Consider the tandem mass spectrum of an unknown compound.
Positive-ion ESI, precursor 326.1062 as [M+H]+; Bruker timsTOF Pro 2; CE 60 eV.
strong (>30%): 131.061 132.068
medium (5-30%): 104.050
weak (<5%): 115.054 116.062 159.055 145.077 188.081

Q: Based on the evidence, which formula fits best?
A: C18H16ClN3O
Q: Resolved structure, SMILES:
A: O=C(Cc1c[nH]c2ncccc12)N1CCC1c1ccc(Cl)cc1
